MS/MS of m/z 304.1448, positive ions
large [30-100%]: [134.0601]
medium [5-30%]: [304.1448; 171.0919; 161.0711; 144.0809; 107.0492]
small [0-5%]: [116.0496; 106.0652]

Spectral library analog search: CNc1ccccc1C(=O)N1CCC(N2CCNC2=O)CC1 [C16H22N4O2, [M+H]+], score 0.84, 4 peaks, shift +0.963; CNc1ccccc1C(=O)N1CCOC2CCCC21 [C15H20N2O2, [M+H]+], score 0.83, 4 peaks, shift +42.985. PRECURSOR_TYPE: [M+H]+. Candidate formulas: C19H17N3O (+1.2 ppm), C9H15F2N9O (+2.5 ppm), C8H20ClF2N7O (-3.5 ppm); 15 CHNOPSFCl formulas within 5 ppm. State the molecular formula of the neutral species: C19H17N3O. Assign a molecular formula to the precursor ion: C19H18N3O+. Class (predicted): Organoheterocyclic compounds > Indoles and derivatives > Pyridoindoles. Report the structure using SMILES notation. CN1c2ccccc2C(=O)N2CCc3c([nH]c4ccccc34)C21. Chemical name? Evodiamine. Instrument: Orbitrap ID-X. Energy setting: NCE 30.
